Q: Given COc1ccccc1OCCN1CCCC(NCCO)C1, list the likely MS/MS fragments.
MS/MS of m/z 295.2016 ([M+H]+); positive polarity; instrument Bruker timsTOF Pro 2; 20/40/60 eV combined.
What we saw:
<82.0659, 0.05> C5H8N+
<83.0737, 0.15> C5H9N+
<96.0815, 0.11> C6H10N+
<110.0971, 0.08> C7H12N+
<111.1046, 0.07> C7H13N+
<151.0759, 0.03> C9H11O2+
<234.1502, 1.00> C14H20NO2+
<295.2024, 0.25> C16H27N2O3+
